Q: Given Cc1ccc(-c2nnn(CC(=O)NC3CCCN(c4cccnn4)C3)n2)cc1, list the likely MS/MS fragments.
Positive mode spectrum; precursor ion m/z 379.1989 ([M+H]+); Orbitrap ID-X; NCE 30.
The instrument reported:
108.056 0.02 [C5H6N3+]; 134.071 0.02 [C7H8N3+]; 162.103 0.80 [C9H12N3+]; 163.087 0.05; 189.114 1.00 [C10H13N4+]; 205.109 0.11 [C10H13N4O+]
